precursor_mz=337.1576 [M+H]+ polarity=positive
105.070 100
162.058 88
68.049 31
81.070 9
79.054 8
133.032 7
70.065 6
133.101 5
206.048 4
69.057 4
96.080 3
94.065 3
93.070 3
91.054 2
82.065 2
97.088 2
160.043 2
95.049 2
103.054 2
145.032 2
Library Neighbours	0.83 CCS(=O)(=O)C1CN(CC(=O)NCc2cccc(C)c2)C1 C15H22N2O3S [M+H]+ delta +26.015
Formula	C17H24N2O3S
Precursor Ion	C17H25N2O3S+
Fragments	162.058 C6H12NO2S+, 133.101 C10H13+, 133.032 C5H9O2S+, 105.070 C8H9+, 81.070 C6H9+, 79.054 C6H7+, 70.065 C4H8N+, 68.049 C4H6N+
Smiles	CC(C)c1ccccc1CNC(=O)N1CC2CCS(=O)(=O)C2C1
Instrument	Orbitrap ID-X
Collision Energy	60% (normalized)
